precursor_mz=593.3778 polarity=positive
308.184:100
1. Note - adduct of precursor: [2M+Na]+
2. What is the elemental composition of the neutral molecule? C15H27NO4
3. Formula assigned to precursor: C30H54N2NaO8+
4. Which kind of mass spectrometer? Bruker timsTOF Pro 2
5. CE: 20 eV
6. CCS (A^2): 241.2
